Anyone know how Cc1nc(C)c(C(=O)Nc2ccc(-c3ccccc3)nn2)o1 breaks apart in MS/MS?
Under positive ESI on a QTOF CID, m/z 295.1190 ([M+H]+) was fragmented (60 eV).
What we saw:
high [30-100%] | 68.0495 [C4H6N+] / 77.0387 [C6H5+] / 96.0444 [C5H6NO+]
mid [5-30%] | 94.0650 / 128.0499 / 155.0613 [C10H7N2+] / 172.0872 [C10H10N3+]
low [0-5%] | 115.0551
